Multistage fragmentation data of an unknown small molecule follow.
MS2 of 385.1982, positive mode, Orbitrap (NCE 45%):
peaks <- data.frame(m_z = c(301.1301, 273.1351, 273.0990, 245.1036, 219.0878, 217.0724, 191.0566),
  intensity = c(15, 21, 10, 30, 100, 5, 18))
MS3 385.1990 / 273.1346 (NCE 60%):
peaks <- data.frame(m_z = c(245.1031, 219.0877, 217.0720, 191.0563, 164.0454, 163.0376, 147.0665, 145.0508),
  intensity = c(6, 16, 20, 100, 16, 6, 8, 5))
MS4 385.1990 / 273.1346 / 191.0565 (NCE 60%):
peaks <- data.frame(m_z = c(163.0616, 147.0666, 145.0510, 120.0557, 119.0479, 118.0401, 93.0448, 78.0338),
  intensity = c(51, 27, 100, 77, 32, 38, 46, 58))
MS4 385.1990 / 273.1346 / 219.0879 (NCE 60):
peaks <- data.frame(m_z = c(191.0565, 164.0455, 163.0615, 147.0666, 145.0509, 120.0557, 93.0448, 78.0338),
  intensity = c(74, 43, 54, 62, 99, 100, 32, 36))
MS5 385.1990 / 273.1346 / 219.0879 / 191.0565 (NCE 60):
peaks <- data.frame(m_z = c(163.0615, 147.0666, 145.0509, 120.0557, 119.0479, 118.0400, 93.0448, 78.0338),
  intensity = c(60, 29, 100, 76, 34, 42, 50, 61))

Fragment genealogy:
C19H25N6O3+, minus C5H8N2O gives C14H17N4O2+, minus C6H10 gives C8H7N4O2+
C19H25N6O3+, minus C5H8N2O gives C14H17N4O2+, minus C4H6 gives C10H11N4O2+, minus C2H4 gives C8H7N4O2+
Question: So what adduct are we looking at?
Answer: [M+H]+
Question: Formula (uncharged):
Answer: C19H24N6O3
Question: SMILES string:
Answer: CCn1c(N2CCC(c3nc(C(C)C)no3)CC2)nc2cc(C(=O)O)cnc21
